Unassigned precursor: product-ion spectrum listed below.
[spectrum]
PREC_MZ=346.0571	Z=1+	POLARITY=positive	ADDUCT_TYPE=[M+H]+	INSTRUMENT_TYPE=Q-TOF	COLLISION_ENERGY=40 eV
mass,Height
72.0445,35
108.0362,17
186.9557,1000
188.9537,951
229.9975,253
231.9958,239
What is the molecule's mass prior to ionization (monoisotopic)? 345.0488. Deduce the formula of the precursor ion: C13H18BrFN3O2+. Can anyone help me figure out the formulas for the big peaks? 229.9975 C9H10BrFN+, 186.9557 C7H5BrF+, 72.0445 C3H6NO+. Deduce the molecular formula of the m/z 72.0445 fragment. C3H6NO+. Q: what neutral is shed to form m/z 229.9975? C4H8N2O2. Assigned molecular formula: C13H17BrFN3O2. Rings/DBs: 6. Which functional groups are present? amide; imide; tertiary amine; urea; benzene ring; aryl fluoride; aryl bromide. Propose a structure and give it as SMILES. CNC(=O)NC(=O)CCN(C)Cc1cc(Br)ccc1F.
